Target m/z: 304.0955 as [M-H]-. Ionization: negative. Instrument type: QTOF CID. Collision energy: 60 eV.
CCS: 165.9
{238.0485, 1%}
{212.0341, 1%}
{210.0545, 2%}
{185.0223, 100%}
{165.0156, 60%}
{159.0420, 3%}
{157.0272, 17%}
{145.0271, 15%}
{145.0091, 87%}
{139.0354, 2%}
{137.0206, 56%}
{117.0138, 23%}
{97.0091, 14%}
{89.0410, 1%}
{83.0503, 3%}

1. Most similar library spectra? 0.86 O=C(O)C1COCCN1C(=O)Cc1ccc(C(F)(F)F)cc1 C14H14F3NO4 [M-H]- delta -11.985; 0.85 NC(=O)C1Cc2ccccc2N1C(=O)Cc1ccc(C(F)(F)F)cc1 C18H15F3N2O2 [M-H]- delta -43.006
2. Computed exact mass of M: 305.1039
3. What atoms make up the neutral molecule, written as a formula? C14H15F4NO2
4. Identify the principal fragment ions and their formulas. 185.0223 C9H4F3O-; 165.0156 C9H3F2O-; 145.0091 C9H2FO-; 137.0206 C8H3F2-; 117.0138 C8H2F-
5. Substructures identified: amide, alcohol, benzene ring, pyrrolidine, trifluoromethyl
6. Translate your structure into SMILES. c1cc(C(F)(F)F)ccc1CC(=O)N1CC(F)CC1CO
